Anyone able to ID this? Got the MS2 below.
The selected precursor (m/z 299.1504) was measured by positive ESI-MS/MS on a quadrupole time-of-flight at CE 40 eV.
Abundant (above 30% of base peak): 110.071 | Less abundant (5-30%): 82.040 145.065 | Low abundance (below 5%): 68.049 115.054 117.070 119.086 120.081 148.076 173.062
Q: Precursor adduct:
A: [M+H]+
Q: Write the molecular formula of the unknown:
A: C16H18N4O2
Q: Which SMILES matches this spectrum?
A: Cc1ccc2occ(CC(=O)NC(C)(C)c3nnc[nH]3)c2c1
